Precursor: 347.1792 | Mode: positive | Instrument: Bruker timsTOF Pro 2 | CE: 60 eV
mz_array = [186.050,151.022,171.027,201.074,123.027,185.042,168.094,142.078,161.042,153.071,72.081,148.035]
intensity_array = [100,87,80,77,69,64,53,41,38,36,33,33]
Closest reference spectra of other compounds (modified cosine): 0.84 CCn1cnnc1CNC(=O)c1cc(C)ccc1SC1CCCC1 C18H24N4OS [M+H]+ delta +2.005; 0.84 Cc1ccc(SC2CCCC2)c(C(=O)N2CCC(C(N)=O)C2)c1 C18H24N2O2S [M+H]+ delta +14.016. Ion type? [M+H]+. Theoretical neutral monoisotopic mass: 346.1715. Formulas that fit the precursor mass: C19H26N2O2S (+1.2 ppm), C16H27FN2O3S (-2.1 ppm), C19H23FN2O3 (+7.7 ppm), C11H27FN4O5S (+9.5 ppm); 57 CHNOPSFCl formulas within 10 ppm. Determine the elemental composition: C19H26N2O2S. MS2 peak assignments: 201.074 C13H13S+, 186.050 C12H10S+, 185.042 C12H9S+, 171.027 C11H7S+, 161.042 C10H9S+, 151.022 C8H7OS+, 123.027 C7H7S+, 72.081 C4H10N+. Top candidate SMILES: Cc1ccc(SC2CCCC2)c(C(=O)NCC(=O)N2CCCC2)c1.
